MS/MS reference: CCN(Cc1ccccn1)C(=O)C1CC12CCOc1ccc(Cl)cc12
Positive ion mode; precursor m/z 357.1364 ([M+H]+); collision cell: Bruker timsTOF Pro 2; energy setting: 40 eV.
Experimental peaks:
80.050 (15)
92.050 (19)
129.071 (14)
137.108 (100)
157.066 (15)
158.074 (41)
165.011 (23)
168.058 (14)
185.061 (16)
186.068 (16)
193.043 (40)
221.038 (37)
CCS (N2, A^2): 186.5
